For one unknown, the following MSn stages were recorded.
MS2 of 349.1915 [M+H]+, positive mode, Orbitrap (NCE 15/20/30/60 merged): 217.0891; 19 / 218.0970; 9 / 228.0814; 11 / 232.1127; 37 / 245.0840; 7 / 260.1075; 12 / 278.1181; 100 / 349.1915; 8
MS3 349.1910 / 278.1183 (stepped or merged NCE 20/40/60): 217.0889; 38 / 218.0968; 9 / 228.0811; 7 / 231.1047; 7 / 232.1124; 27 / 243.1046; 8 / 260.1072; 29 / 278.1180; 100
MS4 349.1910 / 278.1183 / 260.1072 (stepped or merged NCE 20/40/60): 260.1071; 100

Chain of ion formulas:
C22H25N2O2+, minus C4H9N gives C18H16NO2+, minus H2O gives C18H14NO+
1. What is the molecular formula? C22H24N2O2
2. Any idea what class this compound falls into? Benzene and substituted derivatives / Styrenes
3. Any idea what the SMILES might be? Cc1ccc(C(=CCN2CCCC2)c2cccc(C=CC(=O)O)n2)cc1
4. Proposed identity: Acrivastine
